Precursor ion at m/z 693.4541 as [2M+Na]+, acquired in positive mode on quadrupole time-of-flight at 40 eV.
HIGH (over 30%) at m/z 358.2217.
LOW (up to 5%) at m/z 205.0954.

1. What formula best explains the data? C17H29N5O2
2. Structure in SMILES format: CCCN(Cc1cnn(C)c1)C(=O)NC1CCC(C(=O)NC)CC1
